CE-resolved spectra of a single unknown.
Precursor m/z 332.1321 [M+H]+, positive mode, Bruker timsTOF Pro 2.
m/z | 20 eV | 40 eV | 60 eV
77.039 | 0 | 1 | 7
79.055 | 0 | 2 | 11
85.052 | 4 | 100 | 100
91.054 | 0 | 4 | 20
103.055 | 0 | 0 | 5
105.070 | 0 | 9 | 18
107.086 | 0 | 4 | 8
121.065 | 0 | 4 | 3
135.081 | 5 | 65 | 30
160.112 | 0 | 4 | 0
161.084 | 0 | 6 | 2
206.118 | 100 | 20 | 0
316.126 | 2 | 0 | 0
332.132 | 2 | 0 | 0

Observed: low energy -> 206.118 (C12H16NO2+) base peak; high energy -> 85.052 (C4H7NO+) base peak.
What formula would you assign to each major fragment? 206.118 C12H16NO2+; 135.081 C9H11O+; 105.070 C8H9+; 91.054 C7H7+; 85.052 C4H7NO+; 79.055 C6H7+
Molecular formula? C18H21NO3S
SMILES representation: Cc1ccc(C)c(OCC(=O)NCCS(=O)c2ccccc2)c1
